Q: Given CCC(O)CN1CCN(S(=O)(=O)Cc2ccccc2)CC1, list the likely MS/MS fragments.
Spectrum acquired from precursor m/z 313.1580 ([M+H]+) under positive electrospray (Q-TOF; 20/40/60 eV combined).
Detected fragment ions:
• 65.039 — 3 "C5H5+"
• 84.068 — 3 "C4H8N2+"
• 91.055 — 100 "C7H7+"
• 99.092 — 6 "C5H11N2+"
• 141.139 — 3 "C8H17N2+"
• 157.134 — 9 "C8H17N2O+"
• 249.197 — 12
• 313.159 — 37 "C15H25N2O3S+"
